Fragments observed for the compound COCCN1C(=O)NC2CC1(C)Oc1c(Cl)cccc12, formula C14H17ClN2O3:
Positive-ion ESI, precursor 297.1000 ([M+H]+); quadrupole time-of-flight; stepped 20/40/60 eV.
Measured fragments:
115.0546 12
116.0622 9
144.0575 7
179.0265 100
182.0007 4
254.0946 2
265.0742 5
297.1010 13
Collision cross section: 161.3
